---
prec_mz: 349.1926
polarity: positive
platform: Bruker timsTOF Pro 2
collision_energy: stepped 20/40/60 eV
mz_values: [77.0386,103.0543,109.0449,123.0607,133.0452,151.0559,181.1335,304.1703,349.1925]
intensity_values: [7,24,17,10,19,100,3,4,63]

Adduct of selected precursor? [M+H]+. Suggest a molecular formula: C19H25FN2O3. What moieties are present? amide; benzene ring; piperidine; aryl fluoride. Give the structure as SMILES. CCc1ccc(F)cc1C(=O)N1CCC(C2CCC(C(N)=O)O2)CC1.
